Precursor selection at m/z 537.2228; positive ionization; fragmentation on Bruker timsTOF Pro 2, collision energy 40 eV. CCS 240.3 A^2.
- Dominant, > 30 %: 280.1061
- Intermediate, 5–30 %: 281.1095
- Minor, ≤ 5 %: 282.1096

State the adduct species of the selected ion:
[2M+Na]+
So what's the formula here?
C14H15N3O2
Assign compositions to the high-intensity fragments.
280.1061 C14H15N3NaO2+
